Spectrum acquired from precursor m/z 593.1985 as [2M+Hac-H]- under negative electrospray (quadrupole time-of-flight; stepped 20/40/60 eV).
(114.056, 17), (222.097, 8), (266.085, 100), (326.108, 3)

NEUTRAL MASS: 267.0929
FORMULA: C13H17NO3S
PRECURSOR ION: C28H37N2O8S2-
FRAGMENTS: 266.085 C13H16NO3S-, 222.097 C12H16NOS-, 114.056 C5H8NO2-
SMILES: O=C(O)C1CCN(C(=O)CCCc2cccs2)C1
NAME: 1-[4-(thiophen-2-yl)butanoyl]pyrrolidine-3-carboxylic acid
